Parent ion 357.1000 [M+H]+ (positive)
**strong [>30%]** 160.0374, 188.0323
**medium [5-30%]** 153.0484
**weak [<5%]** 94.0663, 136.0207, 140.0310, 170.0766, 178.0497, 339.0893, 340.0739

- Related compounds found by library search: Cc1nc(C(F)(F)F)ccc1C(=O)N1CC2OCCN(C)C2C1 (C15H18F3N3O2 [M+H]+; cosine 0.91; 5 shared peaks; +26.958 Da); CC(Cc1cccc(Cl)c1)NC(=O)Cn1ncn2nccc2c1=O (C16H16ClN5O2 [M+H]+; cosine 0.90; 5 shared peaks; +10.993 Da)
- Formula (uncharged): C15H15F3N4OS
- Propose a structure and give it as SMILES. Cc1ncc(C(F)(F)F)cc1C(=O)Nc1nc2c(s1)CC(N)CC2
- Instrument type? Bruker timsTOF Pro 2
- CE: 40 eV
- CCS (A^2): 184.3
